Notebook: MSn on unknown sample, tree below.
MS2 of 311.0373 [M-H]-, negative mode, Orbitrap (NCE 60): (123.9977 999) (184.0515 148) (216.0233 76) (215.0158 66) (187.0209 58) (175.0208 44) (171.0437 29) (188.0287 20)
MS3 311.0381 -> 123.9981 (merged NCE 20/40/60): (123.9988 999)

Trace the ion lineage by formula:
C17H11O4S- -(C11H7O3)-> C6H4OS-
Question: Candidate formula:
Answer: C17H12O4S
Question: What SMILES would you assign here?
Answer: O=C(Oc1ccc(Sc2ccc(O)cc2)cc1)c1ccco1
